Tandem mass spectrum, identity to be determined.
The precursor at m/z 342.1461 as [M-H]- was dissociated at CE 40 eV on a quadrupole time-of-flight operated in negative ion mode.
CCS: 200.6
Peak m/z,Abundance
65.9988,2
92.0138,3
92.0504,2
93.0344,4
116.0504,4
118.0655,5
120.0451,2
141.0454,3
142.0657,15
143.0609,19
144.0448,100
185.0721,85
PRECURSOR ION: C18H20N3O4-
FRAGMENTS: 185.0721 C11H9N2O-, 142.0657 C10H8N-, 93.0344 C6H5O-
FORMULA: C18H21N3O4
RDBE: 10
SMILES: COC1CCOCC1NC(=O)Nc1ccnc(Oc2ccccc2)c1
